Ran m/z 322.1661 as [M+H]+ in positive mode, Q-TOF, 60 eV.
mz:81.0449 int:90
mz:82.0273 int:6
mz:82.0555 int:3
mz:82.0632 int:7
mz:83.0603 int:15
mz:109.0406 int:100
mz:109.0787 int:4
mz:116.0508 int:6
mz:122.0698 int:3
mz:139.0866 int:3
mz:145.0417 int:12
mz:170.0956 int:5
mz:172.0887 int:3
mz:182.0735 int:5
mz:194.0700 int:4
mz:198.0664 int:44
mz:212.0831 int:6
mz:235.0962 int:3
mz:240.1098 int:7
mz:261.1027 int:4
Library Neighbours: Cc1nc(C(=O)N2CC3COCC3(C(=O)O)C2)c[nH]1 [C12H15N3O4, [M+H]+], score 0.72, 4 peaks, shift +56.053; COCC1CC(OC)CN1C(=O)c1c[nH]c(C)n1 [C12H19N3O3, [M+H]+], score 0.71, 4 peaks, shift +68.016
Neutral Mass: 321.1590
Formula: C18H19N5O
Smiles: Cn1cncc1C(=O)Nc1ccccc1-c1ncc2n1CCCC2
